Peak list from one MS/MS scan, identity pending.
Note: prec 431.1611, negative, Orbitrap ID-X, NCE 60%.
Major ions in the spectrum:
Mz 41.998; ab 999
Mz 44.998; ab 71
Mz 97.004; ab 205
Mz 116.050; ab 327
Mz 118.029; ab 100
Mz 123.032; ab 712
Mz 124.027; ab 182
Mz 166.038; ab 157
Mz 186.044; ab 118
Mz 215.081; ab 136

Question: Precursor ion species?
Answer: [M+HCOO]-
Question: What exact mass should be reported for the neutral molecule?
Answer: 386.1642
Question: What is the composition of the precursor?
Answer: C22H24FN2O6-
Question: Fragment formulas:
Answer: 215.081 C12H11N2O2-, 166.038 C7H6N2O3-, 123.032 C6H5NO2-, 116.050 C8H6N-, 44.998 CHO2-, 41.998 CNO-
Question: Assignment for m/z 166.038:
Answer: C7H6N2O3-
Question: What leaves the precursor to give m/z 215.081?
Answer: C10H13FO4
Question: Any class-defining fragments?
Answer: 41.998 = cyanate
Question: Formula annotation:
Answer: C21H23FN2O4
Question: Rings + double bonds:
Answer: 11
Question: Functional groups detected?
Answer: amide; ketone; carbamate; benzene ring
Question: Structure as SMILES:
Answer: CC(NC(=O)C(Cc1ccccc1)NC(=O)OCc1ccccc1)C(=O)CF
